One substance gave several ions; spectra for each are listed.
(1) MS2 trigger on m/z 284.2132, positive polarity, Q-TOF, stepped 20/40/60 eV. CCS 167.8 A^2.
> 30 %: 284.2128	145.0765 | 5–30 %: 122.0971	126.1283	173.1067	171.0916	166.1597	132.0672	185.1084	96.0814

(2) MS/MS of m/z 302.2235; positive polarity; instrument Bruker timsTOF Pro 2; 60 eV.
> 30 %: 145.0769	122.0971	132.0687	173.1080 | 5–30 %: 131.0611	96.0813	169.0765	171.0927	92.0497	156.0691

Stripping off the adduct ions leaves 301.2165 from 284.2132 as [M+H-H2O]+, 301.2162 from 302.2235 as [M+H]+.
Q: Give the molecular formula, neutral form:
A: C18H27N3O
Q: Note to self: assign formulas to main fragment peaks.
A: from the [M+H]+ precursor, 173.1080 C11H13N2+, 145.0769 C9H9N2+, 132.0687 C8H8N2+, 131.0611 C8H7N2+, 122.0971 C8H12N+
Q: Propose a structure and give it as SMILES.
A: CCC(O)(CC)CN1CCCC(c2nc3ccccc3[nH]2)C1
